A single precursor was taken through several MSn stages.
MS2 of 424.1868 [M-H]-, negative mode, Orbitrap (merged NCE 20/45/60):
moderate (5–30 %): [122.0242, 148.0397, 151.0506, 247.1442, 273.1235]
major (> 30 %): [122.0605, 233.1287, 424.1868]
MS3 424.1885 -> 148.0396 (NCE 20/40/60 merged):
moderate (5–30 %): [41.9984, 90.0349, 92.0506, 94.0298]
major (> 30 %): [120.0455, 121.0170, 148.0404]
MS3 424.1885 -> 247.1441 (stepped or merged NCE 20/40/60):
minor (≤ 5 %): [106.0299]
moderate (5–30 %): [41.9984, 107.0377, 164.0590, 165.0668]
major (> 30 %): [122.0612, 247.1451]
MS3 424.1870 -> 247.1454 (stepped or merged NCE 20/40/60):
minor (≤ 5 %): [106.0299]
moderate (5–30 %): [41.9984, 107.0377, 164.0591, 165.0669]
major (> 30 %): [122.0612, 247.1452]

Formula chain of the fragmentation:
C23H26N3O5- -(C15H20N2O3)-> C8H6NO2-
C23H26N3O5- -(C9H7NO3)-> C14H19N2O2-
C23H26N3O5- -(C9H7NO3)-> C14H19N2O2-
Formula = C23H27N3O5
Smiles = O=C(Cn1c2c(c(=O)n(C3CCCCC3)c1=O)CCC2)Nc1ccc2c(c1)OCCO2
